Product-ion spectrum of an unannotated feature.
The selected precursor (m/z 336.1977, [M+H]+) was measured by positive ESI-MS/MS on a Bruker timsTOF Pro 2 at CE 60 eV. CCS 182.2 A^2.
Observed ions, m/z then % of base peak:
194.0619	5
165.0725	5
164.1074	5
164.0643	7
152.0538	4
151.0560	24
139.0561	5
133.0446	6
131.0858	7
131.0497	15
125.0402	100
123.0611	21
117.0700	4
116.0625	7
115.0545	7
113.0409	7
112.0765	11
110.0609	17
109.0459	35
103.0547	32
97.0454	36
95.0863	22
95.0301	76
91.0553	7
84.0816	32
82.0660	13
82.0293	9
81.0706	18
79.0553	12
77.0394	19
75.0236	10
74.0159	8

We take [M+H]+, so the intact neutral weighs 336.1977 - 1.0073 = 335.1904 Da.
At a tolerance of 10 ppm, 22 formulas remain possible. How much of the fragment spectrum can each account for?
C12H26FN7OS +0.2 ppm, 80%
C19H26FNO3 +2.2 ppm, 99%
C17H23F2N5 -5.2 ppm, 88%
C12H23F2N7O2 +6.8 ppm, 80%
C14H24F3N5O -8.6 ppm, 79%
The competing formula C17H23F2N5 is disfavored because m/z 112.0765, explained by C19H26FNO3 as C6H10NO+, is not a subformula ion of it.
We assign C19H26FNO3, which fits the MS/MS peaks best (+2.2 ppm; RDBE = 7).
Interpretation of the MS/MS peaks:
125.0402 C7H6FO+, loss of C12H21NO2
109.0459 C7H6F+, loss of C12H21NO3; fluorobenzyl
103.0547 C8H7+, loss of C11H20FNO3
97.0454 C6H6F+, loss of C13H21NO3
95.0301 C6H4F+, loss of C13H23NO3
Which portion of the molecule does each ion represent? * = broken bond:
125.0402 *C(*)Oc1ccccc1F
97.0454 *c1ccccc1F
95.0301 *c1ccccc1F
Final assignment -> 1-[4-(2-fluorophenoxy)piperidin-1-yl]-2-[(1S,2R)-2-hydroxycyclohexyl]ethan-1-one, C19H26FNO3, O=C(CC1CCCCC1O)N1CCC(Oc2ccccc2F)CC1
